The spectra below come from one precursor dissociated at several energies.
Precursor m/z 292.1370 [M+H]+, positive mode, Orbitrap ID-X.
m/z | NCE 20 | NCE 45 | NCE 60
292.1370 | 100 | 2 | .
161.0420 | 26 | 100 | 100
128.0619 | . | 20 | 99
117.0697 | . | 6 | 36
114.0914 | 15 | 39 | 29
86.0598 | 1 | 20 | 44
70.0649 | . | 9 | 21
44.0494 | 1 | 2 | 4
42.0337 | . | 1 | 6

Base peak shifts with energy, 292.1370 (C16H22NO2S+) first, then 161.0420 (C10H9S+) at the top of the ramp.
Formula	C16H21NO2S
Class	Organoheterocyclic compounds > Benzothiophenes > 1-benzothiophenes
Smiles	OC1CN(CCCOCCc2ccc3sccc3c2)C1
Name	Edonerpic
